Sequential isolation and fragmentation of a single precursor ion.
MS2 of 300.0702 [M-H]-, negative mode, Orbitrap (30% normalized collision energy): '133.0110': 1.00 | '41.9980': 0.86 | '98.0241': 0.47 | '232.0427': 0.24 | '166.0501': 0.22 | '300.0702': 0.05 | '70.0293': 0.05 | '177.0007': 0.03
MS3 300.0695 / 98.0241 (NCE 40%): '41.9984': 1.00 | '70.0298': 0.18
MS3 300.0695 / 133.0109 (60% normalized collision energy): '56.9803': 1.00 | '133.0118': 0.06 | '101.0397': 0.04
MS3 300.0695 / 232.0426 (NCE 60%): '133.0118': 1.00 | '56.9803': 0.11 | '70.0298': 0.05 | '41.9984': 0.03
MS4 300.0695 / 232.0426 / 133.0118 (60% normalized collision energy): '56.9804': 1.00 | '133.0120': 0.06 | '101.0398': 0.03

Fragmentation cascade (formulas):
C16H14NO3S-, minus C12H10OS gives C4H4NO2-
C16H14NO3S-, minus C8H9NO3 gives C8H5S-
C16H14NO3S-, minus C4H4O gives C12H10NO2S-, minus C4H5NO2 gives C8H5S-
Formula	C16H15NO3S
Smiles	CC(O)(CNC(=O)c1cc2ccccc2s1)c1ccco1
